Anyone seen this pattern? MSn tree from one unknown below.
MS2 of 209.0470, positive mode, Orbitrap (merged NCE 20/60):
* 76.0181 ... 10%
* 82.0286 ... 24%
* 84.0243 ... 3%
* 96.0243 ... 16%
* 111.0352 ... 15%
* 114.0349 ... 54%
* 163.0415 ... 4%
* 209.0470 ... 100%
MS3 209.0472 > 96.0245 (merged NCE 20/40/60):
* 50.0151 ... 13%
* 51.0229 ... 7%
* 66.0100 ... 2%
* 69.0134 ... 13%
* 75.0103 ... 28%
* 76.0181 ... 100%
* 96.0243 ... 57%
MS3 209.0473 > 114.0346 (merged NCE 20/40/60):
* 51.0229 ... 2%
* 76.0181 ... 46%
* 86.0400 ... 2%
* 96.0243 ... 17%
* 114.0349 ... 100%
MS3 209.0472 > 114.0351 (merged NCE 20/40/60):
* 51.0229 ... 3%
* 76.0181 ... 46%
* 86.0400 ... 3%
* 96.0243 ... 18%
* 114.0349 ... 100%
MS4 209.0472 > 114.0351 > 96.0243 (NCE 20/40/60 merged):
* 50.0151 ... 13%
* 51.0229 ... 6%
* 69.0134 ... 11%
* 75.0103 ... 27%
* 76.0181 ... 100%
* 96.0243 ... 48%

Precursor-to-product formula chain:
C8H6FN4O2+ -(C3H3N3O2)-> C5H3FN+
ADDUCT	[M+H]+
FORMULA	C8H5FN4O2
SMILES	O=C(O)c1ncn(-c2ncccc2F)n1
